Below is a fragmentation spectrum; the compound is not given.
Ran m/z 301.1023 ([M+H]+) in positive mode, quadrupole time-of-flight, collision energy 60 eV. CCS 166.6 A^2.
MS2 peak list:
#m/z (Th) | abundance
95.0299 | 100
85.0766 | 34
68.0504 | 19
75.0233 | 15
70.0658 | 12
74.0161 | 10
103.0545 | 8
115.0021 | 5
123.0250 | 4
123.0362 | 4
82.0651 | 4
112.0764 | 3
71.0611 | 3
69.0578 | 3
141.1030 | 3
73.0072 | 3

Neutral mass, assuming [M+H]+: 301.1023 - 1.0073 = 300.0950 Da.
formula_candidates=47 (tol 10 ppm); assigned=C13H17FN2O3S; error=+2.1 ppm; rdbe=6
Reading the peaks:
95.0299 C6H4F+, loss of C7H14N2O3S
85.0766 C4H9N2+, loss of C9H9FO3S
75.0233 C6H3+, loss of C7H15FN2O3S
70.0658 C4H8N+, loss of C9H10FNO3S; pyrrolinium (proline/pyrrolidine immonium)
68.0504 C4H6N+, loss of C9H12FNO3S
Proposed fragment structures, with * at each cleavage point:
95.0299 *c1ccc(F)cc1
85.0766 *N1CCC(N)C1
75.0233 *c1ccc(*)cc1
68.0504 *C1CCN(*)C1
These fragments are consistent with 1-[(3R)-3-aminopyrrolidin-1-yl]-2-(4-fluorobenzenesulfonyl)propan-1-one, C13H17FN2O3S (CC(C(=O)N1CCC(N)C1)S(=O)(=O)c1ccc(F)cc1).
